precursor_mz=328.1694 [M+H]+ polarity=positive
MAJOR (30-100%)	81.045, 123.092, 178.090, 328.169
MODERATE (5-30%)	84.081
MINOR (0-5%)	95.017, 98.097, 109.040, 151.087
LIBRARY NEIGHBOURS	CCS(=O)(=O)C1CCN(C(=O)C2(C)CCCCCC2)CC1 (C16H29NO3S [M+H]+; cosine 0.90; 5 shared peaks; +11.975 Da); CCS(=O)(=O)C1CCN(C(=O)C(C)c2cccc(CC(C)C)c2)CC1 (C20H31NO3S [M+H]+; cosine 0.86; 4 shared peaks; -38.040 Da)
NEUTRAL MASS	327.1617
FORMULA	C15H25N3O3S
DIAGNOSTIC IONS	84.081 = tetrahydropyridinium (piperidine type)
SMILES	CC(C)n1ccc(CC(=O)N2CCCCC2CS(C)(=O)=O)n1
INSTRUMENT	Bruker timsTOF Pro 2
COLLISION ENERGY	stepped 20/40/60 eV
CCS	174.5
